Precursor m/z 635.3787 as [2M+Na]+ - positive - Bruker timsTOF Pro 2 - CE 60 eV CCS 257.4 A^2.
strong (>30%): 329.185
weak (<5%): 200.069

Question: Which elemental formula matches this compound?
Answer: C17H26N2O3
Question: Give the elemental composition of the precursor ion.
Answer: C34H52N4NaO6+
Question: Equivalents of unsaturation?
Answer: 6
Question: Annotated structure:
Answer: CCC1(C)CN(C(=O)NC(COC)c2ccccc2)CCO1
